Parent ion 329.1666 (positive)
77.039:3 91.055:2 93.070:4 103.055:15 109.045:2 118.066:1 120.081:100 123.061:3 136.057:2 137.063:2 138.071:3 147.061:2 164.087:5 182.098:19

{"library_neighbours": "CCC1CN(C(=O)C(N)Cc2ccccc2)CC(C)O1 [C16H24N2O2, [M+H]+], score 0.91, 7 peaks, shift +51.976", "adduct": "[M+H]+", "candidate_formulas": "C14H24F4N2S (-0.9 ppm), C11H23ClF2N6O (+1.0 ppm), C19H21FN2O2 (+1.9 ppm), C14H30ClO4P (+7.0 ppm); 43 CHNOPSFCl formulas within 10 ppm", "formula": "C19H21FN2O2", "precursor_ion": "C19H22FN2O2+", "smiles": "C(c1ccccc1)C(N)C(=O)N1CCOC(c2cccc(F)c2)C1", "instrument": "Bruker timsTOF Pro 2", "collision_energy": "40 eV", "ccs": "184.3"}
